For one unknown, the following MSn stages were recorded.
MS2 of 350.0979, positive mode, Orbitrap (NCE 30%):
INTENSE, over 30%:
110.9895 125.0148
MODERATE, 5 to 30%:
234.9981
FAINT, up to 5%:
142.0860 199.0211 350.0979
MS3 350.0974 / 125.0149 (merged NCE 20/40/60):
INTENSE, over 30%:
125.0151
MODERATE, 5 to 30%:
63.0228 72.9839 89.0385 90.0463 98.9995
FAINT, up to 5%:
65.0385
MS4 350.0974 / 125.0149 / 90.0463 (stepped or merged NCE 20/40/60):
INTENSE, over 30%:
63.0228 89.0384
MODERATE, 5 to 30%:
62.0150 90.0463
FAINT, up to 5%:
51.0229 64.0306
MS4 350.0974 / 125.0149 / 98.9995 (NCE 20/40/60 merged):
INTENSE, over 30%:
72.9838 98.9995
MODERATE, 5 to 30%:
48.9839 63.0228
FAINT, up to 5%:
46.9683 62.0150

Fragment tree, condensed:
C18H21ClNO2S+, minus C11H15NO2S gives C7H6Cl+, minus Cl gives C7H6+
C18H21ClNO2S+, minus C11H15NO2S gives C7H6Cl+, minus C2H2 gives C5H4Cl+
Adduct: [M+H]+
What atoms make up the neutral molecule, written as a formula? C18H20ClNO2S
What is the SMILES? O=C(c1ccsc1)N1CCC(COCc2ccc(Cl)cc2)CC1
